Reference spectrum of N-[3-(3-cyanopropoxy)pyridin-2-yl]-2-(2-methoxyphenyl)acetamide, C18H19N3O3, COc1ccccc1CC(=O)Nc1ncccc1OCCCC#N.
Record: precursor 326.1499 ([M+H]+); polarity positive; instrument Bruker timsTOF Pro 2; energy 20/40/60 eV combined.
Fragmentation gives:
mz | Int.
----- | -----
178.098 | 100
326.151 | 88
111.056 | 39
91.055 | 31
121.065 | 26
110.048 | 18
93.045 | 5
94.029 | 4
308.140 | 3
93.071 | 3
82.053 | 2
CCS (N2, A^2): 171.3
